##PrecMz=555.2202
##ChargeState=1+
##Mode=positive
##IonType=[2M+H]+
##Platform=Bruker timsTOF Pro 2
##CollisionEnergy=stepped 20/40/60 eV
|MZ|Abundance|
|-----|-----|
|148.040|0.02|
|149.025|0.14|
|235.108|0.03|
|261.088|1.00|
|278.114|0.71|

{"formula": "C13H15N3O4", "name": "3-[(1-carbamoylpyrrolidin-3-yl)carbamoyl]benzoic acid", "smiles": "C(=O)(NC1CCN(C(N)=O)C1)c1cccc(C(=O)O)c1"}
